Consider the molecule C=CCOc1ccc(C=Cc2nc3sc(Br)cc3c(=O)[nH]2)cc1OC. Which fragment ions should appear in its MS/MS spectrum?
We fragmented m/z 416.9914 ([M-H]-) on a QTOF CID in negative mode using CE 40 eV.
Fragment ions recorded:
mz = [78.9196, 144.0467, 253.0053, 254.0123, 267.0233, 268.0325, 281.0000, 304.9387, 332.9360, 334.9232, 334.9399, 346.9493, 359.9162, 360.9316, 374.9423, 374.9630, 375.9520, 375.9596, 376.9441];
intensity = [0.07, 0.15, 0.05, 0.04, 0.12, 0.09, 0.08, 0.14, 0.97, 0.06, 0.06, 0.04, 0.08, 1.00, 0.31, 0.04, 0.07, 0.05, 0.07];
label = ["Br-", "", "", "", "", "C14H8N2O2S-", "", "", "", "", "", "", "", "C14H6BrN2O3S-", "", "", "", "", ""]
